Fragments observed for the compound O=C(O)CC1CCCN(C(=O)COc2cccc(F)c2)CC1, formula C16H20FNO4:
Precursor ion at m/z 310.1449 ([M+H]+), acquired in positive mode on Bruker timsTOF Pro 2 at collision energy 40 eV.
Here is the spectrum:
strong (>30%): 95.030 [C6H4F+] 96.081 [C6H10N+] 97.045 [C6H6F+] 98.097 [C6H12N+] 125.040 [C7H6FO+] 140.108 [C8H14NO+] 142.087 [C7H12NO2+] 156.102 [C8H14NO2+]
medium (5-30%): 82.066 [C5H8N+] 110.097 [C7H12N+] 112.112 [C7H14N+] 124.113 [C8H14N+] 138.092 [C8H12NO+] 154.123 [C9H16NO+] 170.118 [C9H16NO2+] 264.140 [C15H19FNO2+]
